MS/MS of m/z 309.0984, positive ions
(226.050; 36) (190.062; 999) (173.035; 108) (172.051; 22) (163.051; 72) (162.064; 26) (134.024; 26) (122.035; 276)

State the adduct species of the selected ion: [M+H]+. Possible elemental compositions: C16H12N4O3 (+0.6 ppm), C16H20O2S2 (+2.1 ppm), C12H20O7S (-6.0 ppm), C10H17ClN4O5 (+7.7 ppm); 56 CHNOPSFCl formulas within 10 ppm. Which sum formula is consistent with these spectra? C16H12N4O3. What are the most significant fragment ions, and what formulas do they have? 226.050 C13H8NO3+, 190.062 C9H8N3O2+, 173.035 C9H5N2O2+. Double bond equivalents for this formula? 13. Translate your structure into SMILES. N#Cc1cccc(OCc2ccoc2C(=O)Nc2cn[nH]c2)c1. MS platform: Bruker timsTOF Pro 2. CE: 20 eV. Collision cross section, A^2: 171.6.
